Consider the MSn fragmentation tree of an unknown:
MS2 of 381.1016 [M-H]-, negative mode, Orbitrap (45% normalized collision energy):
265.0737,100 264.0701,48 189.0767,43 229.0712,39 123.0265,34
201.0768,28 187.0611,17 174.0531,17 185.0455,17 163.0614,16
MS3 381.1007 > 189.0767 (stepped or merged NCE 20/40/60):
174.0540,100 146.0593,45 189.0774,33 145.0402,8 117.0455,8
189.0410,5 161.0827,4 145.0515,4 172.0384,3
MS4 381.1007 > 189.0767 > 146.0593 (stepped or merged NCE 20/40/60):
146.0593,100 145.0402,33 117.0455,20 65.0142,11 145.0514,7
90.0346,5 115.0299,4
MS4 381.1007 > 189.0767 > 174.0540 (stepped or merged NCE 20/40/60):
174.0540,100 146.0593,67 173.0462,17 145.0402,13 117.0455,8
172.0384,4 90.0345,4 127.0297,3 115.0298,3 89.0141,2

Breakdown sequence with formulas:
C19H17N4O3S- -(C10H8O2S)-> C9H9N4O- -(C2H3O)-> C7H6N4-
C19H17N4O3S- -(C10H8O2S)-> C9H9N4O- -(CH3)-> C8H6N4O-
Composition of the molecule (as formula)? C19H18N4O3S. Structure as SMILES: CSc1ccccc1C(=O)Nc1nn(C)c2c1C(c1ccco1)CC(=O)N2.
